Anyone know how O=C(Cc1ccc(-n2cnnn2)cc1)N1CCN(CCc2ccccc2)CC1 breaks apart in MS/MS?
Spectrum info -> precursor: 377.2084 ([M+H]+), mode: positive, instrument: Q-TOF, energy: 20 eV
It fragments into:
intermediate: 105.071,131.061,189.139,228.114,377.209 | dominant: 191.155,306.161,349.203
Collision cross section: 192.9
